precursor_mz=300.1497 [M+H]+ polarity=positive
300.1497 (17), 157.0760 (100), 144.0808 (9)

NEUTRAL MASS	299.1422
FORMULA	C20H17N3
PRECURSOR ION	C20H18N3+
FRAGMENTS	157.0760 C10H9N2+, 144.0808 C10H10N+
GROUPS	secondary amine, benzene ring, pyridine
SMILES	c1ccc2nc(CNCc3ccc4ccccc4n3)ccc2c1
NAME	bis(quinolylmethyl)amine
INSTRUMENT	Orbitrap ID-X
COLLISION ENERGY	20% (normalized)
